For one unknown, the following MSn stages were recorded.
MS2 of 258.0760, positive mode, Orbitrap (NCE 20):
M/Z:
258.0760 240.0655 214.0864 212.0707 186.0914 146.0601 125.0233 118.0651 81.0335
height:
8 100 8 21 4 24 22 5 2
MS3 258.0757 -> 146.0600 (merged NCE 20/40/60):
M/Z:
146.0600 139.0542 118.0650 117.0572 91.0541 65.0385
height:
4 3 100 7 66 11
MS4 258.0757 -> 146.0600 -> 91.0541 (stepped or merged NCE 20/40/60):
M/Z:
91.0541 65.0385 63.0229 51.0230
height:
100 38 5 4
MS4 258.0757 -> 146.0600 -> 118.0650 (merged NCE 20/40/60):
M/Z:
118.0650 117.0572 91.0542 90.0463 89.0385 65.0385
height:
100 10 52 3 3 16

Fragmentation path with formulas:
C14H12NO4+ -(C5H4O3)-> C9H8NO+ -(C2HNO)-> C7H7+
C14H12NO4+ -(C5H4O3)-> C9H8NO+ -(CO)-> C8H8N+
What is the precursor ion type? [M+H]+. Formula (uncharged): C14H11NO4. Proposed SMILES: O=C(O)c1occc1CN1C(=O)Cc2ccccc21. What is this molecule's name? 3-[(2-oxo-2,3-dihydro-1H-indol-1-yl)methyl]furan-2-carboxylic acid.
